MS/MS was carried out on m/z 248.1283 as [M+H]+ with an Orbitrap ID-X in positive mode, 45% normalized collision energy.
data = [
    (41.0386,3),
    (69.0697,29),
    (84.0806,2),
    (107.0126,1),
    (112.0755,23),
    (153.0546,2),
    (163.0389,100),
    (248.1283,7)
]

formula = C14H17NO3
groups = amide; benzene ring; piperidine
smiles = O=C(c1ccc2c(c1)OCCO2)N1CCCCC1
